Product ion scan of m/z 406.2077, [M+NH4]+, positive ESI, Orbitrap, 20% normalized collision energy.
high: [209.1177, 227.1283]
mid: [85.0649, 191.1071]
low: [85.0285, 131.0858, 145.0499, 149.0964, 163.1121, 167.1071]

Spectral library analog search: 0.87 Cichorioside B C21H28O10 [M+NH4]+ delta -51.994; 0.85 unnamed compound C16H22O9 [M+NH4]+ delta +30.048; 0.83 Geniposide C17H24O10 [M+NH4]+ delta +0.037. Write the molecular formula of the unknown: C18H28O9. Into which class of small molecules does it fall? Fatty acyl glycosides. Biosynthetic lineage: Fatty acids > Fatty acyl glycosides > Fatty acyl glycosides of mono- and disaccharides. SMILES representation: C(=CCCOC1OC(CO)C(O)C(O)C1O)CC1C(=O)CCC1CC(=O)O.
